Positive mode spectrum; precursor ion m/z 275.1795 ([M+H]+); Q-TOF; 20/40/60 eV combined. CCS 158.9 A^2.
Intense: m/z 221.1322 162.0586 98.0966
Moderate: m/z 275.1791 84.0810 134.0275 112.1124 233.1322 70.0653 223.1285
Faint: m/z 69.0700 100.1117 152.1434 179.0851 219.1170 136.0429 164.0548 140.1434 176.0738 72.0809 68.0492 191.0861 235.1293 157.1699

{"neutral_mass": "274.1715", "precursor_ion": "C13H27N2O2S+", "fragments": "221.1322 C9H21N2O2S+, 162.0586 C6H12NO2S+, 98.0966 C6H12N+", "diagnostic_ions": "84.0810 = tetrahydropyridinium (piperidine type)", "formula": "C13H26N2O2S", "rdbe": "2", "groups": "sulfonamide, piperidine", "smiles": "CCCN(CC1CC1)S(=O)(=O)N1CCCC(C)C1"}
